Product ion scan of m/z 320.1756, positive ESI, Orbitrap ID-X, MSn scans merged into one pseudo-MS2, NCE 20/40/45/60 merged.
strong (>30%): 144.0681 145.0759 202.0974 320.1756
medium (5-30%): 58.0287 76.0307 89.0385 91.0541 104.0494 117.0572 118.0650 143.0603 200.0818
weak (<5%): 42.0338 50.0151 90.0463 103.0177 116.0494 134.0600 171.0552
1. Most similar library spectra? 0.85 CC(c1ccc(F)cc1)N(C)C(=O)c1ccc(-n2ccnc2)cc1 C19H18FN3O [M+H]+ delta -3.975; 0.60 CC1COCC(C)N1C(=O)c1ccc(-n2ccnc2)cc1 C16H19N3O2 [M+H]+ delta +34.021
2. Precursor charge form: [M+H]+
3. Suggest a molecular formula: C20H21N3O
4. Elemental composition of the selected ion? C20H22N3O+
5. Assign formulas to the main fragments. 202.0974 C11H12N3O+, 200.0818 C11H10N3O+, 145.0759 C9H9N2+, 144.0681 C9H8N2+, 143.0603 C9H7N2+, 118.0650 C8H8N+, 91.0541 C7H7+, 58.0287 C2H4NO+
6. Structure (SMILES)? Cc1ccc(C(C)N(C)C(=O)c2ccc(-n3ccnc3)cc2)cc1
